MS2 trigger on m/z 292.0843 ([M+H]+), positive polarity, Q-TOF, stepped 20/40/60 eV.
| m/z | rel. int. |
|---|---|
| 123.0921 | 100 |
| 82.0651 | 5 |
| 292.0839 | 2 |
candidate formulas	C10H12F3N5S (+1.6 ppm), C15H9N5O2 (+4.8 ppm), C7H10F5N5O2 (+5.4 ppm), C11H14FNO7 (+5.5 ppm), C10H9F4N5O (+9.3 ppm); 42 CHNOPSFCl formulas within 10 ppm
formula	C10H12F3N5S
precursor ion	C10H13F3N5S+
fragments	123.0921 C7H11N2+
smiles	Cc1nn(C)c(C)c1CNc1nnc(C(F)(F)F)s1
